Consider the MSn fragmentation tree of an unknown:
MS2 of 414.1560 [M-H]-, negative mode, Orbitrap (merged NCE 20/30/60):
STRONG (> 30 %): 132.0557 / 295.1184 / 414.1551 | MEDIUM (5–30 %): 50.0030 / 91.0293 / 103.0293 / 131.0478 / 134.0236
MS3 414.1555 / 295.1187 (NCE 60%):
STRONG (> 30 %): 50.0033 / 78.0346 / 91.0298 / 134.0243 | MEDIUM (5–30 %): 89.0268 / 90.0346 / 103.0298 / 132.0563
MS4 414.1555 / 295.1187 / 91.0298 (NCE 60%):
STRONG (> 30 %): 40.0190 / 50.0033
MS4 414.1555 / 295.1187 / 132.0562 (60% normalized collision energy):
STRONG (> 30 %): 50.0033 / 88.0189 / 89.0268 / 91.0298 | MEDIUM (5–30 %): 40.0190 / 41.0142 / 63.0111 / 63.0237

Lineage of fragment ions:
C23H20N5O3-, minus C7H5NO gives C16H15N4O2-, minus C9H9NO2 gives C7H6N3-
Formula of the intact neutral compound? C23H21N5O3. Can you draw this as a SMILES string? CCOc1ccc(NC(=O)Cc2nnc3ccc(C(=O)Nc4ccccc4)cn23)cc1. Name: 3-{[(4-ETHOXYPHENYL)CARBAMOYL]METHYL}-N-PHENYL-[1,2,4]TRIAZOLO[4,3-A]PYRIDINE-6-CARBOXAMIDE.
